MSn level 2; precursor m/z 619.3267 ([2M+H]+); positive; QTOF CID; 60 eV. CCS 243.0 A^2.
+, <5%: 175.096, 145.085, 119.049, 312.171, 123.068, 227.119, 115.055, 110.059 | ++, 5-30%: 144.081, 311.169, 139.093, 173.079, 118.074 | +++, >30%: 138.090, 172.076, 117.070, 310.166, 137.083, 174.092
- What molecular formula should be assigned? C17H19N5O
- Structure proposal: N1(Cc2coc(-c3ccc(C)cc3)n2)CCn2c(C)nnc2C1
